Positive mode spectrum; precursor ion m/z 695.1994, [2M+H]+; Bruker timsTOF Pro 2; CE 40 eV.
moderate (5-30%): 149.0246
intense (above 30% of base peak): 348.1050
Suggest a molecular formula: C18H15F2NO4
What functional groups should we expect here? amide; alcohol; benzene ring; pyrrolidine; aryl fluoride
Structure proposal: O=C(c1ccc2c(c1)OCO2)N1CC(O)CC1c1ccc(F)c(F)c1
